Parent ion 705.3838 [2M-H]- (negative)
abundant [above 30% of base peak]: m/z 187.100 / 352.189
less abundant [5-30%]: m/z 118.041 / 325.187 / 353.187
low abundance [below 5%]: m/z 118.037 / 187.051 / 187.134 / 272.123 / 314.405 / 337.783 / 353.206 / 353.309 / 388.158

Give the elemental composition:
C18H23N7O
Major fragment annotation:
352.189 C18H22N7O-; 187.100 C10H11N4-; 118.041 C6H4N3-
Calculate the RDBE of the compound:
11
So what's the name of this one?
4-(5-cyanopyridin-2-yl)-N-(1-methyl-3-propyl-1H-pyrazol-5-yl)piperazine-1-carboxamide
Propose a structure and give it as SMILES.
c1nc(N2CCN(C(=O)Nc3cc(CCC)nn3C)CC2)ccc1C#N
Instrument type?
Bruker timsTOF Pro 2
Collision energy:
20/40/60 eV combined
Collision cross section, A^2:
271.4
